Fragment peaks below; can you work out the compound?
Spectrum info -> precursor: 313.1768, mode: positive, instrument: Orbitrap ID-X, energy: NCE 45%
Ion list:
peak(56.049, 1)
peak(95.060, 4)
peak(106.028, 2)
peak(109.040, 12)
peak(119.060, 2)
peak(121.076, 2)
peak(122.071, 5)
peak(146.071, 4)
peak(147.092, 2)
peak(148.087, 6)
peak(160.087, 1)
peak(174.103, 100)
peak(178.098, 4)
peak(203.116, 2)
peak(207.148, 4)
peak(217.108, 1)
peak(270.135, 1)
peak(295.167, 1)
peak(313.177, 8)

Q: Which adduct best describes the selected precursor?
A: [M+H]+
Q: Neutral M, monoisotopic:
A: 312.1699
Q: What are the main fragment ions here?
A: 174.103 C10H12N3+; 148.087 C8H10N3+; 146.071 C8H8N3+; 122.071 C6H8N3+; 109.040 C5H5N2O+
Q: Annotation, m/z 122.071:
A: C6H8N3+
Q: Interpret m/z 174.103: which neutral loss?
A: C6H9N3O
Q: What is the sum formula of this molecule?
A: C16H20N6O
Q: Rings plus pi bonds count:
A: 10
Q: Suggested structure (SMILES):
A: CN(C(=O)c1ccnn1C)C1CN(c2cc3c(nn2)CCC3)C1
